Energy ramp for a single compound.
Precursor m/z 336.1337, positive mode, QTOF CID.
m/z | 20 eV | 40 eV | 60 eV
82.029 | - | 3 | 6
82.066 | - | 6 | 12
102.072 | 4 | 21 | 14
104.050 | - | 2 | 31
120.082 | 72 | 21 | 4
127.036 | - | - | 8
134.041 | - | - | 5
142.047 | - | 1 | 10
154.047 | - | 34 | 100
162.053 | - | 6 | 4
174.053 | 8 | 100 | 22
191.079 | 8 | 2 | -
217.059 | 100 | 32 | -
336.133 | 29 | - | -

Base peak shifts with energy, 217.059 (C9H8F3N2O+) first, then 154.047 (C8H6F2N+) at the top of the ramp.
1. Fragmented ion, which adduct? [M+H]+
2. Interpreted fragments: 217.059 C9H8F3N2O+, 174.053 C8H7F3N+, 154.047 C8H6F2N+, 142.047 C7H6F2N+, 120.082 C5H11FNO+, 104.050 C7H6N+, 102.072 C5H9FN+, 82.066 C5H8N+
3. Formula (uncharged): C14H17F4N3O2
4. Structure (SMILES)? O=C(NCCc1cccc(C(F)(F)F)n1)N1CC(F)CC1CO
